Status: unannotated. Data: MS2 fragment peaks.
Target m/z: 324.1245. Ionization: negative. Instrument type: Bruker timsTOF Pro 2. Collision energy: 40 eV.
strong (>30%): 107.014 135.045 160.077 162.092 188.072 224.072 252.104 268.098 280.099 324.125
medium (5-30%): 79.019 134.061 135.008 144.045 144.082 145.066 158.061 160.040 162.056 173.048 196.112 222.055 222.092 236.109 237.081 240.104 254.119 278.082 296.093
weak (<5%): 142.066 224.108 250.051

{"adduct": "[M-H]-", "neutral_mass": "325.1314", "precursor_ion": "C19H18NO4-", "fragments": "252.104 C16H14NO2-; 188.072 C11H10NO2-; 162.092 C10H12NO-; 160.077 C10H10NO-; 107.014 C6H3O2-", "formula": "C19H19NO4", "rdbe": "11", "groups": "amide; phenol; benzene ring", "smiles": "CC1CCN(C(=O)c2ccc3c(c2)OCCO3)c2c(O)cccc21"}
